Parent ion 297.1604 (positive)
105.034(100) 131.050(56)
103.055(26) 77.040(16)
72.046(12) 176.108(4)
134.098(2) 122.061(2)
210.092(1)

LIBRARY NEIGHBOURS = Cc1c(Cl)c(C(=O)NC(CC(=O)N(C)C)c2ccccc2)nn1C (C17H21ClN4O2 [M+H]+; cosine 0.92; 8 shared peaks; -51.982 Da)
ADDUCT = [M+H]+
NEUTRAL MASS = 296.1525
FORMULA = C18H20N2O2
SMILES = CN(C)C(=O)CC(NC(=O)c1ccccc1)c1ccccc1
NAME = N,N-dimethyl-3-phenyl-3-(phenylformamido)propanamide
INSTRUMENT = Bruker timsTOF Pro 2
COLLISION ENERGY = 40 eV
CCS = 173.7
